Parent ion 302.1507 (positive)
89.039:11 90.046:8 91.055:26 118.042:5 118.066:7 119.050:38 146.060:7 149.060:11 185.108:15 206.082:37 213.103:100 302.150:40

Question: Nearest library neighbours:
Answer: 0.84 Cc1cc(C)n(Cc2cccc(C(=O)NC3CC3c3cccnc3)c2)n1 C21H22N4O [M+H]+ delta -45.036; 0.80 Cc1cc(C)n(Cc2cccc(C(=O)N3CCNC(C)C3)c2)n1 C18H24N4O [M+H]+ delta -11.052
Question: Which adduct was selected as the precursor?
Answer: [M+H]+
Question: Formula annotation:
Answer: C16H19N3O3
Question: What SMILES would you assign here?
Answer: COC(=O)CNC(=O)c1cccc(Cn2nc(C)cc2C)c1
Question: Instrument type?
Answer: Bruker timsTOF Pro 2
Question: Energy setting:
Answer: 20/40/60 eV combined
Question: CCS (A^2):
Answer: 176.7
